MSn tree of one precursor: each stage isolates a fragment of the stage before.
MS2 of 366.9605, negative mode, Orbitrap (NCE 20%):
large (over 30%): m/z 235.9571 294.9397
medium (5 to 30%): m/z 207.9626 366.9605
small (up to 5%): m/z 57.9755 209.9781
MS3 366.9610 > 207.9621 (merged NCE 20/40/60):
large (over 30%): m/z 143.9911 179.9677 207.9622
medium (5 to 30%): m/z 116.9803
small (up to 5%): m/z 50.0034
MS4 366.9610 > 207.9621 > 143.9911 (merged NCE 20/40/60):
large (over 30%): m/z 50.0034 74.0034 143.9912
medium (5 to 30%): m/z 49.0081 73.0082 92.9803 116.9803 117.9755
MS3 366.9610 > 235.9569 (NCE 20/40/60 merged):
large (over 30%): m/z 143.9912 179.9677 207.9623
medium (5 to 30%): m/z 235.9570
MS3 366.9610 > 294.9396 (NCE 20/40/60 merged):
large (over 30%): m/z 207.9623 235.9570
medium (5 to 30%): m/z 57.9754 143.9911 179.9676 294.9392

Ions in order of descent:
C14H8ClN2O4S2- -(C3H4O2)-> C11H4ClN2O2S2-
Adduct: [M-H]-
Formula: C14H9ClN2O4S2
Smiles: O=C(O)CCn1c(O)c(C2=c3cc(Cl)ccc3=NC2=O)sc1=S
